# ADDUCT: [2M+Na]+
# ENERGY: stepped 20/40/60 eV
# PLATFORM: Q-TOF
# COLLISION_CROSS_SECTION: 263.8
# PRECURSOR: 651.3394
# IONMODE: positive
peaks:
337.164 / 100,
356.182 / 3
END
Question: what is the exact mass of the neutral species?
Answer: 314.1743
Question: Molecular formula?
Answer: C17H22N4O2
Question: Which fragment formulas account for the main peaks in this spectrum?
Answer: 337.164 C17H22N4NaO2+
